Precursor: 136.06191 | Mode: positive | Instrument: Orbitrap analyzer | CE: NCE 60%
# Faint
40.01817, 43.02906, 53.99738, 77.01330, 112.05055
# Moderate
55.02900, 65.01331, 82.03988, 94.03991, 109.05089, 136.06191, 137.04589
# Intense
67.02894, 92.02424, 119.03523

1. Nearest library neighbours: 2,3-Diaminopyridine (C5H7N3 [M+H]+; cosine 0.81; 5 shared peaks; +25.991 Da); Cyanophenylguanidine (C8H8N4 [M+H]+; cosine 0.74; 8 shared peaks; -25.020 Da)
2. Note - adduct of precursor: [M+H]+
3. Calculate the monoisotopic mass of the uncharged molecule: 135.0545
4. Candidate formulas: C5H5N5 (+1.0 ppm)
5. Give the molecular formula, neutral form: C5H5N5
6. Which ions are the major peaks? 119.03523 C5H3N4+
7. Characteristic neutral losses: H3N (ammonia) to 119.03523
8. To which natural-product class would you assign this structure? Alkaloids / Pseudoalkaloids
9. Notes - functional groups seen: imidazole; pyrimidine
10. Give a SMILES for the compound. Nc1ncnc2nc[nH]c12
11. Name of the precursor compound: adenine
12. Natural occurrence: Homo sapiens, Escherichia coli, Caenorhabditis elegans, Angelica sinensis, among others
